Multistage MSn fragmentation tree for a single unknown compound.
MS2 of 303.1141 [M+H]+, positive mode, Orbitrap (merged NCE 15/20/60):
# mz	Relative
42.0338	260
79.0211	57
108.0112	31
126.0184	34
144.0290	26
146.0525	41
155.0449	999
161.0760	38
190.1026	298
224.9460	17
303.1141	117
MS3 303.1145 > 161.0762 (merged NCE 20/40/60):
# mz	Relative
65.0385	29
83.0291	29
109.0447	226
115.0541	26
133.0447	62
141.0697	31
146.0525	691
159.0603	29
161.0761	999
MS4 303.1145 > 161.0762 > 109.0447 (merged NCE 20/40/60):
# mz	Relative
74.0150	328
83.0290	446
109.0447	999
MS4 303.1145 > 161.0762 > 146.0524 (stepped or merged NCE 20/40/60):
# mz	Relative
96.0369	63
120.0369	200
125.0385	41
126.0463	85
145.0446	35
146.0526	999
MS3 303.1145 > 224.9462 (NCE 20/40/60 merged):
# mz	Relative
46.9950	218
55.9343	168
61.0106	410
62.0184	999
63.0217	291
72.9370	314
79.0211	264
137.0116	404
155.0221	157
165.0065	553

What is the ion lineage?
C16H16FN2O3+ -(C5H6N2O3)-> C11H10F+ -(C4H4)-> C7H6F+
C16H16FN2O3+ -(C5H6N2O3)-> C11H10F+ -(CH3)-> C10H7F+
Question: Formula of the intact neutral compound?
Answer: C16H15FN2O3
Question: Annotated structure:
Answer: O=C(O)c1coc(CN2CC=C(c3ccc(F)cc3)CC2)n1
